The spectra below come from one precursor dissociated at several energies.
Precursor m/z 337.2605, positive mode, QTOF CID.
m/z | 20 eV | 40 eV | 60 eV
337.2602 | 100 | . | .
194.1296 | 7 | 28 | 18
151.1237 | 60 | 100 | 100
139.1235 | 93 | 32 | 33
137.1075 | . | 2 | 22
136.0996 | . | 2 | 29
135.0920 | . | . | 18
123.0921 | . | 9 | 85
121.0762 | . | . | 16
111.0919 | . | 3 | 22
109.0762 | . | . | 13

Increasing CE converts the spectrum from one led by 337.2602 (C18H33N4O2+) to one led by 151.1237 (C9H15N2+).
ADDUCT: [M+H]+
FRAGMENTS: 194.1296 C10H16N3O+; 151.1237 C9H15N2+; 139.1235 C8H15N2+; 137.1075 C8H13N2+; 136.0996 C8H12N2+; 135.0920 C8H11N2+; 123.0921 C7H11N2+; 121.0762 C7H9N2+
FORMULA: C18H32N4O2
SMILES: CCc1nn(C)c(CC)c1CNC(=O)NC1C(C)C(OC)C1(C)C
